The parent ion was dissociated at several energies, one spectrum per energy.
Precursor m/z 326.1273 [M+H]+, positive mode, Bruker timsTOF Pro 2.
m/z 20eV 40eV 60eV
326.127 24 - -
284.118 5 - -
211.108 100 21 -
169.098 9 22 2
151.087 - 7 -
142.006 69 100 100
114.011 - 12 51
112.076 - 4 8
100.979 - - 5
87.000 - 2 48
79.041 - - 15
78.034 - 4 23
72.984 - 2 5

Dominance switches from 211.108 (C10H15N2O3+) to 142.006 (C6H5ClNO+) across the collision energy range.
{"fragments": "211.108 C10H15N2O3+, 169.098 C8H13N2O2+, 142.006 C6H5ClNO+, 114.011 C5H5ClN+, 78.034 C5H4N+", "formula": "C15H20ClN3O3", "smiles": "CC(=O)N1CCOC2CCN(C(=O)c3cc(Cl)cn3C)CC21"}
